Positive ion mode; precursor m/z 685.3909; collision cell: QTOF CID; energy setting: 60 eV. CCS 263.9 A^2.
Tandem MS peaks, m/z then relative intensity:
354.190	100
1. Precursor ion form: [2M+Na]+
2. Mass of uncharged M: 331.2008
3. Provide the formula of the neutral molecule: C17H25N5O2
4. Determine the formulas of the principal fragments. 354.190 C17H25N5NaO2+
